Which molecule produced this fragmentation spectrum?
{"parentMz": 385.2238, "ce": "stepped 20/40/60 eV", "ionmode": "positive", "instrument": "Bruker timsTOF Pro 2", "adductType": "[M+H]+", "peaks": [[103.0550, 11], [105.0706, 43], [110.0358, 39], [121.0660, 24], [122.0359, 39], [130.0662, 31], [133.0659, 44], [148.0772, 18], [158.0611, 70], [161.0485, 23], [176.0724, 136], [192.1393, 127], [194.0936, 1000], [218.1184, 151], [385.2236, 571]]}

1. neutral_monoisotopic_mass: 384.2161
2. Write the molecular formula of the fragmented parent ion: C21H29N4O3+
3. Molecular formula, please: C21H28N4O3
4. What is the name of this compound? N-{1-[(oxolan-3-yl)methyl]-1H-pyrazol-5-yl}-6-propoxy-1,2,3,4-tetrahydroisoquinoline-2-carboxamide
5. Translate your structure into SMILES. CCCOc1ccc2c(c1)CCN(C(=O)Nc1ccnn1CC1CCOC1)C2
